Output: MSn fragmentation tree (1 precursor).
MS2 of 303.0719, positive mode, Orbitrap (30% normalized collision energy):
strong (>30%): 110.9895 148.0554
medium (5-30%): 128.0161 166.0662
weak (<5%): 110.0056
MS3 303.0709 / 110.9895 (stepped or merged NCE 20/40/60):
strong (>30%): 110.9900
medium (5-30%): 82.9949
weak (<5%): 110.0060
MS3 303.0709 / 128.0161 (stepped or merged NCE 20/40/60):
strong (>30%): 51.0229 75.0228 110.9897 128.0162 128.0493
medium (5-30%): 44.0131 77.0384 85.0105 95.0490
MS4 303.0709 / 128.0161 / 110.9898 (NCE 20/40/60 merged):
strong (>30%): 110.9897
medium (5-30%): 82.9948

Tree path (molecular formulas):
C14H12FN4OS+, minus C9H9FN4 gives C5H3OS+
C14H12FN4OS+, minus C9H6FN3 gives C5H6NOS+, minus H3N gives C5H3OS+
What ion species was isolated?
[M+H]+
Formula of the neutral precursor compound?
C14H11FN4OS
Write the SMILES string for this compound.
O=C(NCc1cn(-c2ccc(F)cc2)nn1)c1cccs1
